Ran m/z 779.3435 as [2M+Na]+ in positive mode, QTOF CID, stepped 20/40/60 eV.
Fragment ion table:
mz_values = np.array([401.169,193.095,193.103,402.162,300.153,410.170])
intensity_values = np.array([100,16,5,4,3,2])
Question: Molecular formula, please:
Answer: C19H26N2O6
Question: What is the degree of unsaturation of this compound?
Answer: 8
Question: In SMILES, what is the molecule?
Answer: COc1ccc(C(CC(=O)O)NC(=O)CN2CCCCCC2=O)cc1OC
